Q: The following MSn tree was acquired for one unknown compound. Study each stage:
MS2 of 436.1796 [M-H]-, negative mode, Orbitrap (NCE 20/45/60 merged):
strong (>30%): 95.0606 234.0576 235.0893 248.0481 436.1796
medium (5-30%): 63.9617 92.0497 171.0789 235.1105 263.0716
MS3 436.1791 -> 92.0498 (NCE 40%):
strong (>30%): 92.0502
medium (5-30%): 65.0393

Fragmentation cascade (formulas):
C23H26N5O2S- -(C17H20N4O2S)-> C6H6N-
1. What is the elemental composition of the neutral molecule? C23H27N5O2S
2. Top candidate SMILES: CCCn1c(CCc2cccc(NS(=O)(=O)c3cnn(CC)c3)c2)nc2ccccc21
3. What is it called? 1-ETHYL-N-{3-[2-(1-PROPYL-1H-1,3-BENZODIAZOL-2-YL)ETHYL]PHENYL}-1H-PYRAZOLE-4-SULFONAMIDE
